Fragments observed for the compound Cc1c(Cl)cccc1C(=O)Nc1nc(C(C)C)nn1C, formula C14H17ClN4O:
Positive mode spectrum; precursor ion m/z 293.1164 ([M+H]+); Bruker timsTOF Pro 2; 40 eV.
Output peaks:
Tall [over 30%]: 125.016 [C7H6Cl+]	153.011 [C8H6ClO+]
Medium [5 to 30%]: 89.040 [C7H5+]
Short [up to 5%]: 99.000
CCS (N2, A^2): 172.7
